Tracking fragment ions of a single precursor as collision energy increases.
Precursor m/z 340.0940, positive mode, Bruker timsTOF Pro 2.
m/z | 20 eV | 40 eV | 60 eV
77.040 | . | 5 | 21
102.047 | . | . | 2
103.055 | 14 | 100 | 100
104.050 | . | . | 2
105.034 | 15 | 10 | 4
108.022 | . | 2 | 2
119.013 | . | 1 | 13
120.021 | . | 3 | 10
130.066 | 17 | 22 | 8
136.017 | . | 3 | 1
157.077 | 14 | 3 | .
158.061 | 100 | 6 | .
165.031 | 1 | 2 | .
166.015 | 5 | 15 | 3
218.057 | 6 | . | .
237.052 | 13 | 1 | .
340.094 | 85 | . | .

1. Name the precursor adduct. [M+H]+
2. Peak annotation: 166.015 C7H4NO4+, 158.061 C10H8NO+, 157.077 C10H9N2+, 130.066 C9H8N+, 119.013 C7H3O2+, 105.034 C7H5O+, 77.040 C6H5+
3. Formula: C17H13N3O5
4. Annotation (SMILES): O=C(NCc1coc(-c2ccccc2)n1)c1ccc([N+](=O)[O-])c(O)c1
5. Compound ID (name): 3-hydroxy-4-nitro-N-[(2-phenyl-1,3-oxazol-4-yl)methyl]benzamide
